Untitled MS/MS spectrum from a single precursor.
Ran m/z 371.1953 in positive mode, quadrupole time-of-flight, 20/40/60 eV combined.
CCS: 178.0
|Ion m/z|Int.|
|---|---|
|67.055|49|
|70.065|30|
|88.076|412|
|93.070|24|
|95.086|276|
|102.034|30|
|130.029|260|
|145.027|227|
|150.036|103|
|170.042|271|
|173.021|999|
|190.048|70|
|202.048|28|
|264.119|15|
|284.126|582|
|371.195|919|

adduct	[M+H]+
formula	C19H25F3N2O2
smiles	O=C(NCC1(N2CCOCC2)CCCCC1)c1ccccc1C(F)(F)F
